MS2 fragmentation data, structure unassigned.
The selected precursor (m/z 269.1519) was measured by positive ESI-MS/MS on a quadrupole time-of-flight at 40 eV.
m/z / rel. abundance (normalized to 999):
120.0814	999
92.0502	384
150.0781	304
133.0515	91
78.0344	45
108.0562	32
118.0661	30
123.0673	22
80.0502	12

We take [M+H]+, so the intact neutral weighs 269.1519 - 1.0073 = 268.1446 Da.
Note: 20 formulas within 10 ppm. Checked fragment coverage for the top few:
C11H17FN6O -0.6 ppm, 100%
C13H21ClN4 -3.2 ppm, 79%
C14H16N6 +3.7 ppm, 100%
C11H20N6S -8.9 ppm, 100%
Equal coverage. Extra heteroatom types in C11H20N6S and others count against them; C14H16N6 stands (+3.7 ppm, RDBE 10).
Assign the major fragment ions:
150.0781 C6H8N5+, loss of C8H9N
133.0515 C6H5N4+, loss of C8H12N2
120.0814 C8H10N+, loss of C6H7N5
92.0502 C6H6N+, loss of C8H11N5
78.0344 C5H4N+, loss of C9H13N5
With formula C14H16N6, the structure that explains the spectrum is n1(C)cnc2c(NC(CC)c3ccccn3)ncnc21.
